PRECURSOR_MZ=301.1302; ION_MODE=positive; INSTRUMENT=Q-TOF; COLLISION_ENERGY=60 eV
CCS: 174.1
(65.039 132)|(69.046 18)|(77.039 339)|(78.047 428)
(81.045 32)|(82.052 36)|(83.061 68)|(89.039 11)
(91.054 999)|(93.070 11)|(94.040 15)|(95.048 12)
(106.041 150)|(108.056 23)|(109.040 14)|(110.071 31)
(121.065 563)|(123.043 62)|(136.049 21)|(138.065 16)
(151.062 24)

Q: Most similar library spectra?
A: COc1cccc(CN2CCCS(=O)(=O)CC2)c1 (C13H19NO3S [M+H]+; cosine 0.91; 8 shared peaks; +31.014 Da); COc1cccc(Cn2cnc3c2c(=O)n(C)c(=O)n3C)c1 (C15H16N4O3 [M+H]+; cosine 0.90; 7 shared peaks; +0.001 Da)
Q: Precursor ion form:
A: [M+H]+
Q: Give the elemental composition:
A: C15H16N4O3
Q: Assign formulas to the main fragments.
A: 121.065 C8H9O+; 91.054 C7H7+; 78.047 C6H6+
Q: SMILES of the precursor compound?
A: COc1cccc(Cn2c(=O)c3c(ncn3C)n(C)c2=O)c1
